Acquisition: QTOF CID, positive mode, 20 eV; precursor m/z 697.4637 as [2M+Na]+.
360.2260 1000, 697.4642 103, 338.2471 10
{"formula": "C18H31N3O3", "fragments": "360.2260 C18H31N3NaO3+"}
